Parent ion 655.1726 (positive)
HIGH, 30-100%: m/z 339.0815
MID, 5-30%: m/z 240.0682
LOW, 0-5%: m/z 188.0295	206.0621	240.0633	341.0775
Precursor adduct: [2M+Na]+. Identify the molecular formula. C13H20N2O3S2. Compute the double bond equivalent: 5. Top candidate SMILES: COCC1(S(=O)(=O)NC(c2nc(C)cs2)C2CC2)CC1. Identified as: N-[cyclopropyl(4-methyl-1,3-thiazol-2-yl)methyl]-1-(methoxymethyl)cyclopropane-1-sulfonamide. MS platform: Bruker timsTOF Pro 2. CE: 20/40/60 eV combined. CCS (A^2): 237.6.
